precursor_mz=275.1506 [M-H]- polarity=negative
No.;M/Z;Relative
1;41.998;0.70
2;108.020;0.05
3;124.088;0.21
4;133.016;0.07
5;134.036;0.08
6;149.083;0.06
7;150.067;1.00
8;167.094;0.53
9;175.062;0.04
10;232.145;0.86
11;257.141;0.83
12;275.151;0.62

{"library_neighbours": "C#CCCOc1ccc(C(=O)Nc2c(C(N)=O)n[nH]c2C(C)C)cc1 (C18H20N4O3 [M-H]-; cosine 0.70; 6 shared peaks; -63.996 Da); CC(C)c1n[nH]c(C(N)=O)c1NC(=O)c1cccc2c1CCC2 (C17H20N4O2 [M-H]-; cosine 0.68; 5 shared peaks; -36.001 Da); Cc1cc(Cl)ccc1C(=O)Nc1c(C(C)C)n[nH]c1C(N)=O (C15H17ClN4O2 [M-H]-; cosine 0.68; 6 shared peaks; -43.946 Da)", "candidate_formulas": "C9H21ClN8 (+0.4 ppm), C14H28OS2 (-1.0 ppm), C9H20F4N4O (+2.0 ppm), C13H24O6 (+2.1 ppm), C14H20N4O2 (-2.7 ppm)", "formula": "C14H20N4O2", "precursor_ion": "C14H19N4O2-", "groups": "amide; pyrazole; alkyne", "smiles": "CC#CCCCC(=O)Nc1c(C(N)=O)n[nH]c1C(C)C", "instrument": "Orbitrap ID-X, MSn scans merged into one pseudo-MS2", "collision_energy": "NCE 20/30/40/60 merged"}
